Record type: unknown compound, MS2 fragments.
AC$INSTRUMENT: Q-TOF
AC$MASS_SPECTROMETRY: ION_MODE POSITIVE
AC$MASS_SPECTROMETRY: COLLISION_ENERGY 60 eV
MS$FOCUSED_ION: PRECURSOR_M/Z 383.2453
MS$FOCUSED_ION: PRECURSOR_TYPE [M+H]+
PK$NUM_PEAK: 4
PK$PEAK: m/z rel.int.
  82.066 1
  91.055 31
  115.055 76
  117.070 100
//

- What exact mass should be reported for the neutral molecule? 382.2369
- Report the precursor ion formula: C22H31N4O2+
- Determine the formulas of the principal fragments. 117.070 C9H9+, 115.055 C9H7+, 91.055 C7H7+
- Calculated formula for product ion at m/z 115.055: C9H7+
- Neutral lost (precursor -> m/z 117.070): C13H22N4O2
- Any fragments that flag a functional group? 91.055 = benzyl/tropylium
- Which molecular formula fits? C22H30N4O2
- Rings/DBs: 10
- Annotated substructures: amide, tertiary amine, urea, benzene ring, piperidine
- Propose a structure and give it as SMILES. CC(=O)N1CCC2C(C1)NC(=O)N2C1CCN(CC=Cc2ccccc2)CC1
